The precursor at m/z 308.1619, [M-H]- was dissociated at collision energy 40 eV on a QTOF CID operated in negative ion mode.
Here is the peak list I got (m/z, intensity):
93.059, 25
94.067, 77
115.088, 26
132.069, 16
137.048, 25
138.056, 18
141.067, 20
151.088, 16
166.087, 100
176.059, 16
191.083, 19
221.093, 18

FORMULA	C15H23N3O4
SMILES	CCCNC(=O)CNC(=O)c1[nH]c(C)c(C(=O)OCC)c1C
